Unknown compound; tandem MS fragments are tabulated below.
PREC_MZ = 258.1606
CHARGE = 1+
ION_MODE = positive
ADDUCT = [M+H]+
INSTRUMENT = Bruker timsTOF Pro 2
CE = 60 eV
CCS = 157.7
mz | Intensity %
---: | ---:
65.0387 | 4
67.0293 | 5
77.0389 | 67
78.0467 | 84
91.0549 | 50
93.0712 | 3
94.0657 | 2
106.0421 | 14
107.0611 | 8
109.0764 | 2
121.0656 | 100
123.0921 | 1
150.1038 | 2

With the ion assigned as [M+H]+, the free molecule has mass 258.1606 - 1.0073 = 257.1533.
Considering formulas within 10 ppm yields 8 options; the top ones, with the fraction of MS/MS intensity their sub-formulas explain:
C15H19N3O +2.0 ppm, 100%
C12H20FN3O2 -2.5 ppm, 100%
C13H24NO2P -4.4 ppm, 100%
C9H21F2N3O3 -6.9 ppm, 73%
Coverage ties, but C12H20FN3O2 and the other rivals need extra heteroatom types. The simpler C15H19N3O is right (+2.0 ppm; RDBE 8).
Taking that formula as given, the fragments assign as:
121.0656 C8H9O+, loss of C7H11N3; methoxybenzyl
107.0611 C6H7N2+, loss of C9H13NO
93.0712 C7H9+, loss of C8H11N3O
91.0549 C7H7+, loss of C8H13N3O; benzyl/tropylium
78.0467 C6H6+, loss of C9H14N3O
77.0389 C6H5+, loss of C9H15N3O; phenyl
65.0387 C5H5+, loss of C10H15N3O
Fragment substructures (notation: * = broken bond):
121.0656 *Cc1ccc(OC)cc1
107.0611 *c1nc(C)cc(C)n1
93.0712 *Cc1ccc(*)cc1
91.0549 *Cc1ccc(*)cc1
Structure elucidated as COc1ccc(CN(C)c2nc(C)cc(C)n2)cc1; its formula is C15H19N3O.
